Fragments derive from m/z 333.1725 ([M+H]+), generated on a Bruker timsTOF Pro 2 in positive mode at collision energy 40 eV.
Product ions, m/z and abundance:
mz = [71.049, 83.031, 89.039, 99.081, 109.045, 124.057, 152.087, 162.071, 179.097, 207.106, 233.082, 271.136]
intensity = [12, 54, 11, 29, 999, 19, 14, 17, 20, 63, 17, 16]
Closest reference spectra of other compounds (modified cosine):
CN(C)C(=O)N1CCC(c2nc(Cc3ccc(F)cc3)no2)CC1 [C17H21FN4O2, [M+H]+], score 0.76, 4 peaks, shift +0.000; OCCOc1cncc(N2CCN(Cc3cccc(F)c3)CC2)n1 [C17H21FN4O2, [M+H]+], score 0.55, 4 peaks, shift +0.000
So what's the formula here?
C17H21FN4O2
Which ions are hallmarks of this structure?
109.045 = fluorobenzyl
Structure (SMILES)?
Cc1c(NC(=O)C2CCCOC2C)nnn1Cc1ccccc1F
